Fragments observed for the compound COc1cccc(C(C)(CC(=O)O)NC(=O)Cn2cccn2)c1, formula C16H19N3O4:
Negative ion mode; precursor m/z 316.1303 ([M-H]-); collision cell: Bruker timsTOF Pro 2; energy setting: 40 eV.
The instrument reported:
# peak_mz,Rel. Int. %
124.0524,100
208.0980,33
117.0710,20
147.0818,10
123.0576,3
CCS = 175.2
